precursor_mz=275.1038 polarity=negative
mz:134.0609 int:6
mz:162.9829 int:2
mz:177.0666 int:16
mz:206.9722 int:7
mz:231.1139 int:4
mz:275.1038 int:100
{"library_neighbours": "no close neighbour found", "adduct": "[M-H]-", "neutral_mass": "276.1110", "candidate_formulas": "C14H16N2O4 (+0.3 ppm), C14H22ClFS (-1.5 ppm), C11H17FN2O5 (-3.9 ppm); 13 CHNOPSFCl formulas within 5 ppm", "formula": "C14H16N2O4", "fragments": "231.1139 C13H15N2O2-; 177.0666 C9H9N2O2-; 134.0609 C8H8NO-", "neutral_losses": "CO2 (carbon dioxide) to 231.1139", "rdbe": "8", "smiles": "CC(=O)Nc1ccc(C(=O)NCC2(C(=O)O)CC2)cc1", "instrument": "Orbitrap ID-X", "collision_energy": "NCE 20%"}
